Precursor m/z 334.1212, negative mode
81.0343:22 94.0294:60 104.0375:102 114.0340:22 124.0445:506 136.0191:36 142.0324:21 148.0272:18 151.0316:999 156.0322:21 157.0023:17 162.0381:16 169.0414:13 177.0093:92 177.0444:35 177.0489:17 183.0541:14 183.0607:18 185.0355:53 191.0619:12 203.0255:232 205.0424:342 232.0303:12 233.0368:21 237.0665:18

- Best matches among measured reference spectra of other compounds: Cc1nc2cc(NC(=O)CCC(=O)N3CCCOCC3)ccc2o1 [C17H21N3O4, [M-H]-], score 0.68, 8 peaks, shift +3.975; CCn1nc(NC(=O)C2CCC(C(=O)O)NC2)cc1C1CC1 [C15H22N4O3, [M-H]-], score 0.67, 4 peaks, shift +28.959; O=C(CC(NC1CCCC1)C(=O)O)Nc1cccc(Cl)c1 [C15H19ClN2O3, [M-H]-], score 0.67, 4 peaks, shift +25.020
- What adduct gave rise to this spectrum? [M-H]-
- Formula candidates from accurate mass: C16H18FN3O4 (+1.0 ppm), C13H19F2N3O5 (-2.4 ppm), C13H22ClF4NO2 (+2.9 ppm); 58 CHNOPSFCl formulas within 10 ppm
- Suggest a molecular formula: C16H18FN3O4
- Structure, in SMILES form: COC(=O)Nc1cc(NC(=O)C2CC(=O)N(C3CC3)C2)ccc1F
- Instrument: Bruker timsTOF Pro 2
- CE: 60 eV
- Collision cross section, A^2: 185.7
